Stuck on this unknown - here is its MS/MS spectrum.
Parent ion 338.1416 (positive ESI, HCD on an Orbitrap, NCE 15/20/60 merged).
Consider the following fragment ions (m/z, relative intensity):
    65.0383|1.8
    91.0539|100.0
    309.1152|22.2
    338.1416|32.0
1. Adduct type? [M+H]+
2. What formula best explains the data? C20H20ClN3
3. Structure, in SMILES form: Clc1ccc(-c2nn(Cc3ccccc3)c3c2CCNCC3)cc1
